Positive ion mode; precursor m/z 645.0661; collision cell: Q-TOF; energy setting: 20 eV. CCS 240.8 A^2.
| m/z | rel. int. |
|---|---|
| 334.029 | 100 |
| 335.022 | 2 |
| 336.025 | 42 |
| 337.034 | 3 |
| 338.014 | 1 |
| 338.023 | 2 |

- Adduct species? [2M+Na]+
- Neutral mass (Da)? 311.0383
- Suggest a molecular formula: C14H14ClNO3S
